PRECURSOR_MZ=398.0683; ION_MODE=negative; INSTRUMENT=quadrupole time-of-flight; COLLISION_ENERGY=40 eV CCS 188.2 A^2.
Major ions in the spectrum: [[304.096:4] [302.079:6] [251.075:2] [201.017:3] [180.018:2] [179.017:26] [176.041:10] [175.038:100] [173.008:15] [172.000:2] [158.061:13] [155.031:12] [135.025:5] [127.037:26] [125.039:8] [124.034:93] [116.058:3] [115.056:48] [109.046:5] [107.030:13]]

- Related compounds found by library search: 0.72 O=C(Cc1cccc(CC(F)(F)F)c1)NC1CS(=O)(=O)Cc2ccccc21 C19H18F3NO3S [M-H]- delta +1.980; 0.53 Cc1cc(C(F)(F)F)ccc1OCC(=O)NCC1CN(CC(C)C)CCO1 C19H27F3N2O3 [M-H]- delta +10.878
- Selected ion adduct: [M-H]-
- Candidate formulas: C18H16F3NO4S (+0.9 ppm), C24H17NOS2 (+1.1 ppm), C21H18FNO2S2 (-1.8 ppm), C14H18N5O5PS (-2.6 ppm), C8H18Cl2F3N9S (+5.2 ppm); 195 CHNOPSFCl formulas within 10 ppm
- What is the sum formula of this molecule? C18H16F3NO4S
- What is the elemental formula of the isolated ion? C18H15F3NO4S-
- Write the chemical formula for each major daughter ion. 175.038 C8H6F3O-; 124.034 C7H5FO-; 115.056 C9H7-
- Identify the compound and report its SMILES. O=C(Cc1ccc(OC(F)F)c(F)c1)NC1CS(=O)(=O)Cc2ccccc21
